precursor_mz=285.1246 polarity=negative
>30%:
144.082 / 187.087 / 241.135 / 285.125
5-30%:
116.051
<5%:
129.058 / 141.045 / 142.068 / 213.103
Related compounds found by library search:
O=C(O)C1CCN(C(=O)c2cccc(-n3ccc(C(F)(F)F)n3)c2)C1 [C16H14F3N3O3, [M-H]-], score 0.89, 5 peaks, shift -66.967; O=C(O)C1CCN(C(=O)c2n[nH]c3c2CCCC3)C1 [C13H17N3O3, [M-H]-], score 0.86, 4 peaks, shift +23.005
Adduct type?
[M-H]-
Monoisotopic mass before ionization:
286.1317
Write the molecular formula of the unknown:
C16H18N2O3
Ion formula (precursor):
C16H17N2O3-
Assign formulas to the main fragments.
241.135 C15H17N2O-; 187.087 C11H11N2O-; 144.082 C10H10N-
Predicted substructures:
carboxylic acid; amide; benzene ring; indole; pyrrolidine
Which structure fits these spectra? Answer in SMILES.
c1ccc2c(c1)c(C(=O)N1CCC(C(=O)O)C1)cn2CC
What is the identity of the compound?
1-(1-ethyl-1H-indole-3-carbonyl)pyrrolidine-3-carboxylic acid
Instrument:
Bruker timsTOF Pro 2
Collision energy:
stepped 20/40/60 eV
CCS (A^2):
173.7
